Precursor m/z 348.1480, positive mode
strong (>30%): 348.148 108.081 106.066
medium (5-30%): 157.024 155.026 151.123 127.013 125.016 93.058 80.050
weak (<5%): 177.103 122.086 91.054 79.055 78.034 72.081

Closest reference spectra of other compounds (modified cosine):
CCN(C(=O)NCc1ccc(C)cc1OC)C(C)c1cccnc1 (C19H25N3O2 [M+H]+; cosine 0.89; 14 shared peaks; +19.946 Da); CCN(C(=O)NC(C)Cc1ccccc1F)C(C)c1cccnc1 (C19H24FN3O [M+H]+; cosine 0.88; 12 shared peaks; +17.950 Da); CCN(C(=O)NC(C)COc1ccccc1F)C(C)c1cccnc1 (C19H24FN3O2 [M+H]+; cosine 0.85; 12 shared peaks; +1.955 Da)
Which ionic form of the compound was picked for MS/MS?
[M+H]+
Possible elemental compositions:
C18H22ClN3O2 (+1.9 ppm), C16H26FNO2S2 (+5.3 ppm), C11H18F5N5O2 (+7.7 ppm); 66 CHNOPSFCl formulas within 10 ppm
Deduce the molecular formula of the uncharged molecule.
C18H22ClN3O2
What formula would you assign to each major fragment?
155.026 C8H8ClO+; 108.081 C7H10N+; 106.066 C7H8N+; 93.058 C6H7N+; 80.050 C5H6N+
Substructure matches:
methoxy; urea; benzene ring; pyridine; aryl chloride
Structure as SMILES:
CCN(C(=O)NCc1ccc(Cl)cc1OC)C(C)c1cccnc1
MS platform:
Bruker timsTOF Pro 2
Energy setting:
stepped 20/40/60 eV
CCS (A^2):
173.5
